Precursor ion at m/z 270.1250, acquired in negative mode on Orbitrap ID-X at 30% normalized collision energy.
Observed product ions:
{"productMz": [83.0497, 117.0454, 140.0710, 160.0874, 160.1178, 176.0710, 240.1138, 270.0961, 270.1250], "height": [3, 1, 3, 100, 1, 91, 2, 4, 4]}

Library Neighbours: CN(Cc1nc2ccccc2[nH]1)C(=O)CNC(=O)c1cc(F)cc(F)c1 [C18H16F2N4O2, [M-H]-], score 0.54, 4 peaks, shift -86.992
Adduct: [M-H]-
Formula: C15H17N3O2
Smiles: CC1=C(C(=O)N(C)Cc2nc3ccccc3[nH]2)CCO1
